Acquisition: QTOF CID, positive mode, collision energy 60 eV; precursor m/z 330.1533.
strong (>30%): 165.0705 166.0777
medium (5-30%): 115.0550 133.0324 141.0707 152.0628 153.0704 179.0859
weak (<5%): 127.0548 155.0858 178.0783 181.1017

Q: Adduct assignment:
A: [M+H]+
Q: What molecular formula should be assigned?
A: C19H23NO2S
Q: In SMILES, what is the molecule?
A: O=S1(=O)CCC(CN2CCCC2c2cccc3ccccc23)C1
